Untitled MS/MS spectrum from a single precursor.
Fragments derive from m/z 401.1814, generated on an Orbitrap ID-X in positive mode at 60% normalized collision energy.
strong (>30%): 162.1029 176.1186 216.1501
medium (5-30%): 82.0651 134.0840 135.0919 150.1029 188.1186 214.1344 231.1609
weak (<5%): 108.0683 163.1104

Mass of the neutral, [M+H]+ basis: 401.1814 - 1.0073 = 400.1741 Da
Formula: C21H25FN4OS, +2.0 ppm, RDBE 11 (one of 53 candidates at 5 ppm).
My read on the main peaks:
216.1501 C13H18N3+, loss of C8H8FNOS
214.1344 C13H16N3+, loss of C8H10FNOS
188.1186 C11H14N3+, loss of C10H12FNOS
176.1186 C10H14N3+, loss of C11H12FNOS
162.1029 C9H12N3+, loss of C12H14FNOS
150.1029 C8H12N3+, loss of C13H14FNOS
135.0919 C8H11N2+, loss of C13H15FN2OS
134.0840 C8H10N2+, loss of C13H16FN2OS
82.0651 C5H8N+, loss of C16H18FN3OS
Structure: O=C(CSc1ccc(F)cc1)NC1CCN(c2cc3c(nn2)CCCC3)CC1 (C21H25FN4OS).
